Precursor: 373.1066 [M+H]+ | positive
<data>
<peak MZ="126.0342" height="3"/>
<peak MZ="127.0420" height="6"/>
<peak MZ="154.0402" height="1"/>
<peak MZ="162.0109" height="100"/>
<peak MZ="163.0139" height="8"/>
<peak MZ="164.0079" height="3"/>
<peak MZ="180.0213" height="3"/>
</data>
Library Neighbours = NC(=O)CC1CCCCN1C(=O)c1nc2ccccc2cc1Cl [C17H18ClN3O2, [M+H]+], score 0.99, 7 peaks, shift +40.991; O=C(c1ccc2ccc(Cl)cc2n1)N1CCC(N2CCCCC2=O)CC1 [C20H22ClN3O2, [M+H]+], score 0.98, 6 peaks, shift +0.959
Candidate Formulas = C15H17F5O5 (-0.8 ppm), C9H19ClFN8O3P (+0.8 ppm), C18H17ClN4O3 (+1.1 ppm), C19H12N6O3 (+6.0 ppm), C18H22ClFO3S (+8.3 ppm); 143 CHNOPSFCl formulas within 10 ppm
Formula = C18H17ClN4O3
Precursor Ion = C18H18ClN4O3+
Smiles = COC1CC(c2nnc(C)o2)N(C(=O)c2ccc3ccc(Cl)cc3n2)C1
Instrument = Bruker timsTOF Pro 2
Collision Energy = 60 eV
Ccs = 182.2
